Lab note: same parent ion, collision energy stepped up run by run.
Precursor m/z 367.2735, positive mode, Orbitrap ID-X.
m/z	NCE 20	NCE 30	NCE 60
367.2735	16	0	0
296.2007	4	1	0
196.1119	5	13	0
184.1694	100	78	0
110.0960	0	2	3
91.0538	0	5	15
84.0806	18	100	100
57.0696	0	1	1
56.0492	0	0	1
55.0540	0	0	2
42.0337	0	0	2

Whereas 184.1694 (C11H22NO+) is the most intense fragment under gentle conditions, 84.0806 (C5H10N+) prevails under harsh ones.
ADDUCT: [M+H]+
FRAGMENTS: 196.1119 C14H14N+; 184.1694 C11H22NO+; 91.0538 C7H7+; 84.0806 C5H10N+
FORMULA: C24H34N2O
NAME: bepridil
SMILES: CC(C)COCC(CN(Cc1ccccc1)c1ccccc1)N1CCCC1
